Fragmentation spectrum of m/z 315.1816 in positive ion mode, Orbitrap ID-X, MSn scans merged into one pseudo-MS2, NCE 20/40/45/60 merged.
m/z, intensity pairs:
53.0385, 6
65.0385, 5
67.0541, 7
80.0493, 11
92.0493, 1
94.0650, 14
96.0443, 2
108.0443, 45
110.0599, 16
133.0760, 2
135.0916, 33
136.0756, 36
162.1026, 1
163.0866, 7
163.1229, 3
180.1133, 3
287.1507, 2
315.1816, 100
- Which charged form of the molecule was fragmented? [M+H]+
- Monoisotopic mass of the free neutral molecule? 314.1743
- Give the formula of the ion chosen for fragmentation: C17H23N4O2+
- What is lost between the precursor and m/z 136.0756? C9H13N3O
- Which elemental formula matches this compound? C17H22N4O2
- Substructures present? amide, pyridine, imidazole
- What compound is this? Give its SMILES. Cc1nc2c([nH]1)CC(C(=O)NCc1cccnc1OCC)CC2
